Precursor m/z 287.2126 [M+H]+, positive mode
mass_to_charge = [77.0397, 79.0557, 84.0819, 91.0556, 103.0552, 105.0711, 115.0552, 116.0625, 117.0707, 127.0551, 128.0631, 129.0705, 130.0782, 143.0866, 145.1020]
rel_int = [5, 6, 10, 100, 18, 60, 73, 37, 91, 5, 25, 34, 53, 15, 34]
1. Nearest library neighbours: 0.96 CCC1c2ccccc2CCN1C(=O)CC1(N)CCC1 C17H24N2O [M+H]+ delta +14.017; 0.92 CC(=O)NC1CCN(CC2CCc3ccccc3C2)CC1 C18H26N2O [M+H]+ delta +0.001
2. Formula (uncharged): C18H26N2O
3. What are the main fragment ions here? 130.0782 C10H10+; 117.0707 C9H9+; 115.0552 C9H7+; 105.0711 C8H9+; 91.0556 C7H7+
4. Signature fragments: 91.0556 = benzyl/tropylium; 84.0819 = tetrahydropyridinium (piperidine type)
5. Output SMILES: CC(=O)NC1CCN(C2CCCCc3ccccc32)CC1
6. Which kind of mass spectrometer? Bruker timsTOF Pro 2
7. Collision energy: 60 eV
8. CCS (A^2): 167.9
